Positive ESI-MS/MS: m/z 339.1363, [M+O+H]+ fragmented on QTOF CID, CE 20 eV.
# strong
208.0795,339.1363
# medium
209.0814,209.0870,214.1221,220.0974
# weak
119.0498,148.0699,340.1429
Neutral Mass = 322.1351
Formula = C16H22N2O3S
Rdbe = 7
Smiles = CCNC(=O)COC(=O)C(c1ccccc1)N1CCSCC1
